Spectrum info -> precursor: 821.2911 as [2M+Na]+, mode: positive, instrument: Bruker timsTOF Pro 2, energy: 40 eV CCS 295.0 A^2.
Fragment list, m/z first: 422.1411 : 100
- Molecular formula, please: C20H19F2N5O2
